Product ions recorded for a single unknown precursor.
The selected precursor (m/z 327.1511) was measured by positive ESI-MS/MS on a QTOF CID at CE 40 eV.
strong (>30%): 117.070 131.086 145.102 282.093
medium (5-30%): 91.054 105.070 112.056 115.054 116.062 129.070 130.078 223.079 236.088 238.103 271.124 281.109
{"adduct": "[M+H]+", "neutral_mass": "326.1431", "precursor_ion": "C19H20FN2O2+", "fragments": "282.093 C17H13FNO2+, 281.109 C17H14FN2O+, 117.070 C9H9+", "formula": "C19H19FN2O2", "rdbe": "11", "groups": "amide, benzene ring, aryl fluoride", "smiles": "Cc1cccc(C2(C(=O)Nc3ccc(F)c(C(N)=O)c3)CCC2)c1"}
